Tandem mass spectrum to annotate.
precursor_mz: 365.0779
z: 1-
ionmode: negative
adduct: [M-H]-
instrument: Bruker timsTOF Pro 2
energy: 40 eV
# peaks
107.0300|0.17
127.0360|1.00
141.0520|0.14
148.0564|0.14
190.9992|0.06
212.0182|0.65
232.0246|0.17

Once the [M-H]- adduct is accounted for, M = 365.0779 + 1.0073 = 366.0852 Da.
Candidates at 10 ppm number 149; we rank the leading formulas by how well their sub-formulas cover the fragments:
C15H10F4N6O -0.1 ppm, 100%
C17H16F2N2O3S +0.6 ppm, 100%
C15H18F4N2S2 +1.2 ppm, 100%
C13H15FN8S2 +1.8 ppm, 100%
C12H14N8O4S -1.9 ppm, 100%
Candidates C17H16F2N2O3S and C15H10F4N6O explain the spectrum equally; C17H16F2N2O3S is correct (+0.6 ppm, RDBE 10).
Product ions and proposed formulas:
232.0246 C9H8F2NO2S-, loss of C8H7NO
212.0182 C9H7FNO2S-, loss of C8H8FNO
190.9992 C7H5F2O2S-, loss of C10H10N2O
127.0360 C7H5F2-, loss of C10H10N2O3S
107.0300 C7H4F-, loss of C10H11FN2O3S
Observed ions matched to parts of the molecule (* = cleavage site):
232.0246 *CC(*)NS(=O)(=O)c1cc(F)c(C)cc1F
190.9992 *S(=O)(=O)c1cc(F)c(C)cc1F
127.0360 *c1cc(F)c(C)cc1F
Identified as 2,5-difluoro-4-methyl-N-(2-oxo-1-phenylpyrrolidin-3-yl)benzene-1-sulfonamide (C17H16F2N2O3S); SMILES: c1(F)cc(S(=O)(=O)NC2CCN(c3ccccc3)C2=O)c(F)cc1C
